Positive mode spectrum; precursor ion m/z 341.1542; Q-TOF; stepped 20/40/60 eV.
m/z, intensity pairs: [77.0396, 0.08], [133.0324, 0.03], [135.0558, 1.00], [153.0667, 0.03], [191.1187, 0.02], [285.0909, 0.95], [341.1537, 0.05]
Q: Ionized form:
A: [M+H]+
Q: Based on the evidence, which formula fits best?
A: C16H24N2O4S
Q: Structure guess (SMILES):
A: CC(C)(C)n1nc(C(=O)OC2CCCS(=O)(=O)C2)cc1C1CC1
